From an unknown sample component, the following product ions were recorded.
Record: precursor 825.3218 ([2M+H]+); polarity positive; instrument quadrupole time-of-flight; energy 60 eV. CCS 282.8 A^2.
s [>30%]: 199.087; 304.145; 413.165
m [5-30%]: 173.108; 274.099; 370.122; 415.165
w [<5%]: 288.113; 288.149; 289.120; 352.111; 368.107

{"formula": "C21H24N4O3S", "smiles": "Cc1cccc(-n2ncc(C(=O)Nc3cc(S(=O)(=O)N(C)C)ccc3C)c2C)c1"}
